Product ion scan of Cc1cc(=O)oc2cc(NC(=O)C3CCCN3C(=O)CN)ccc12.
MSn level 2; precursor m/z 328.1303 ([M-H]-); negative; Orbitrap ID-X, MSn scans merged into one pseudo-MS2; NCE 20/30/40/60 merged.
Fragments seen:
- big peaks (30-100%): 174.055 [C10H8NO2-] / 271.107 [C15H15N2O3-]
- mid-size peaks (5-30%): 132.045 [C8H6NO-] / 328.128 [C17H18N3O4-]
- small peaks (0-5%): 118.066 [C8H8N-] / 146.061 [C9H8NO-]
